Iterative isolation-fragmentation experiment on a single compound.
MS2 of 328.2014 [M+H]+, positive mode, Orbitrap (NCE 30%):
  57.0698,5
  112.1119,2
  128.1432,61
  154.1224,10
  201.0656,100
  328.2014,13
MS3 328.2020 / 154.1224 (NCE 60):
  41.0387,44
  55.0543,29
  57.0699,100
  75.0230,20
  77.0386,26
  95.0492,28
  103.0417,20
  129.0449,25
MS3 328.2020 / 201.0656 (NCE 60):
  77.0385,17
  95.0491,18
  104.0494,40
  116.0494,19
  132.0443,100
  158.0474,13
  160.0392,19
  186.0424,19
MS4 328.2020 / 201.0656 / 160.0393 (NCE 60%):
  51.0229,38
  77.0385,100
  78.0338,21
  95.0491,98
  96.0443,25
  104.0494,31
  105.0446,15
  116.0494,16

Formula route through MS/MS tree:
C19H26N3O2+, minus C10H10N2O gives C9H16NO+
C19H26N3O2+, minus C8H17N gives C11H9N2O2+, minus C2H3N gives C9H6NO2+
Which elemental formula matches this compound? C19H25N3O2. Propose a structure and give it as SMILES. Cn1ccc2ccc(NC(=O)N3CCC(C(C)(C)C)C3)cc2c1=O.
